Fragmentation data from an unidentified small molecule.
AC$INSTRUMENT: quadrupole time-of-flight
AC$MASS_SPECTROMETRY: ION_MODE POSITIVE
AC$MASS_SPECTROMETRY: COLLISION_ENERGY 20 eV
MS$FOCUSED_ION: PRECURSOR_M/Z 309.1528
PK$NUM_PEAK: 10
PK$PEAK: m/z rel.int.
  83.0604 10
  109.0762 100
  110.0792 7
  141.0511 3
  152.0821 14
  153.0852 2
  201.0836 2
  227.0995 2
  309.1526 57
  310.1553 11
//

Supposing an [M+H]+ ion, M works out to 309.1528 - 1.0073 = 308.1455 Da.
Elemental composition C15H18F2N4O (+2.1 ppm, RDBE 8), picked from 27 formulas within 10 ppm.
My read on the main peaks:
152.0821 C7H10N3O+, loss of C8H9F2N
109.0762 C6H9N2+, loss of C9H10F2N2O
83.0604 C4H7N2+, loss of C11H12F2N2O
Explained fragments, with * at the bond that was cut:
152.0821 *C(=O)NC(C)c1cnn(C)c1
109.0762 *C(C)c1cnn(C)c1
83.0604 *c1cnn(C)c1
Conclusion: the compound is CC(NC(=O)NC(C)c1ccc(F)cc1F)c1cnn(C)c1, formula C15H18F2N4O.
Isomers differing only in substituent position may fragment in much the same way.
